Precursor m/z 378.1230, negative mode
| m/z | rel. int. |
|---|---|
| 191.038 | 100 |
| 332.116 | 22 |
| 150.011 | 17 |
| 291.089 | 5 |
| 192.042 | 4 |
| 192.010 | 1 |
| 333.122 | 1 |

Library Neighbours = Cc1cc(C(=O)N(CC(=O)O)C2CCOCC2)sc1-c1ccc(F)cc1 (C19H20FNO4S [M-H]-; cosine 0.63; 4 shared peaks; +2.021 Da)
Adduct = [M+HCOO]-
Neutral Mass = 333.1244
Formula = C17H20ClN3O2
Neutral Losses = CH2O2 (formic acid from the adduct) to 332.116
Smiles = c1(Cl)ccc(-n2cc(C(=O)NC3(C)CCOCC3)c(C)n2)cc1
Instrument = Bruker timsTOF Pro 2
Collision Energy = 40 eV
Ccs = 191.4
